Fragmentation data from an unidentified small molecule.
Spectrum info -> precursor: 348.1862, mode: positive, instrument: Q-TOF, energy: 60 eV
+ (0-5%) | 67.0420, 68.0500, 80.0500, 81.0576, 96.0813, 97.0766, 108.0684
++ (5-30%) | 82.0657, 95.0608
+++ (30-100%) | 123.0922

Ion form [M+H]+; neutral M computed as 348.1862 - 1.0073 = 347.1789.
Elemental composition C17H25N5OS (+2.7 ppm, RDBE 8), picked from 34 formulas within 10 ppm.
Explained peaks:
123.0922 C7H11N2+, loss of C10H15N3OS
108.0684 C6H8N2+, loss of C11H18N3OS
95.0608 C5H7N2+, loss of C12H19N3OS
82.0657 C5H8N+, loss of C12H18N4OS
80.0500 C5H6N+, loss of C12H20N4OS
68.0500 C4H6N+, loss of C13H20N4OS
67.0420 C4H5N+, loss of C13H21N4OS
Assign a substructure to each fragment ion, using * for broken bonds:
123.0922 *Cc1cn(C)nc1CC
108.0684 *c1cn(C)nc1CC
The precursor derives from N-{1-[(3-ethyl-1-methyl-1H-pyrazol-4-yl)methyl]-3-(4-methyl-1,3-thiazol-2-yl)pyrrolidin-3-yl}acetamide (C17H25N5OS), SMILES CCc1nn(C)cc1CN1CCC(NC(C)=O)(c2nc(C)cs2)C1.
